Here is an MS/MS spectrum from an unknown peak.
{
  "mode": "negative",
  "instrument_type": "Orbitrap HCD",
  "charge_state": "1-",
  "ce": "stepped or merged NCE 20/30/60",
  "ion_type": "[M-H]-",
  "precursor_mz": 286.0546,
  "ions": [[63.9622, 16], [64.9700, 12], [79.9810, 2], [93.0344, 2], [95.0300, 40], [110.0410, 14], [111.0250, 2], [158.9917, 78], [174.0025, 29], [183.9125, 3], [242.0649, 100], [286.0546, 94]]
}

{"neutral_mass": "287.0628", "precursor_ion": "C12H13FNO4S-", "fragments": "242.0649 C11H13FNO2S-; 174.0025 C6H5FNO2S-; 158.9917 C6H4FO2S-; 95.0300 C6H4F-; 63.9622 O2S-", "neutral_losses": "CO2 (carbon dioxide) to 242.0649", "formula": "C12H14FNO4S", "rdbe": "6", "groups": "carboxylic acid, sulfonamide, benzene ring, piperidine, aryl fluoride", "name": "1-[(4-fluorophenyl)sulfonyl]-4-piperidinecarboxylic acid", "smiles": "O=C(O)C1CCN(S(=O)(=O)c2ccc(F)cc2)CC1"}
